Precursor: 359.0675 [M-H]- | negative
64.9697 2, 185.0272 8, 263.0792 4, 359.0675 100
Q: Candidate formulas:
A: C19H18FO2PS (-0.4 ppm), C13H17F5N2S2 (-1.5 ppm), C15H15F3N2O3S (-2.1 ppm), C10H19ClFN4O5P (-5.0 ppm); 73 CHNOPSFCl formulas within 5 ppm
Q: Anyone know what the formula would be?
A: C15H15F3N2O3S
Q: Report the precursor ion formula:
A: C15H14F3N2O3S-
Q: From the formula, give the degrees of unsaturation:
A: 8
Q: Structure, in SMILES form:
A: COCc1ccccc1S(=O)(=O)NCc1cccc(C(F)(F)F)n1
Q: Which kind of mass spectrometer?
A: Orbitrap ID-X
Q: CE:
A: NCE 20%
